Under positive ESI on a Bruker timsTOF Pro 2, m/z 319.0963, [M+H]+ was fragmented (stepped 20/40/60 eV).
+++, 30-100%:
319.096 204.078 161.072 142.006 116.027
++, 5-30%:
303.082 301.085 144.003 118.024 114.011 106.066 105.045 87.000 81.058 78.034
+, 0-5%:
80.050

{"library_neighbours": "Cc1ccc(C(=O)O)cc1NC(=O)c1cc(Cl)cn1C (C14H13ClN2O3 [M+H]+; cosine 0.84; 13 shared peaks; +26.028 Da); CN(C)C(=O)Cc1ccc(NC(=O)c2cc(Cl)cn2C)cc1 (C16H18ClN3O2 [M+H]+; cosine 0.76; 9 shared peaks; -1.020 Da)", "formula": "C15H15ClN4O2", "neutral_losses": "H2O (water) to 301.085", "smiles": "Cn1cc(Cl)cc1C(=O)Nc1ccc(N2CCCC2=O)cn1"}
